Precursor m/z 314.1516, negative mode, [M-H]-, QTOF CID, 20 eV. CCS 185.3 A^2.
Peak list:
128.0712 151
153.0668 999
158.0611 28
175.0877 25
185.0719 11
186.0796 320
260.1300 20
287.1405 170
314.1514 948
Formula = C17H21N3O3
Fragments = 287.1405 C16H19N2O3-, 153.0668 C7H9N2O2-
Neutral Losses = CHN (hydrogen cyanide) to 287.1405
Rdbe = 9
Groups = amide, benzene ring
Smiles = Cc1ccc(C(=O)NCc2nnc(C3CCCOC3)o2)c(C)c1
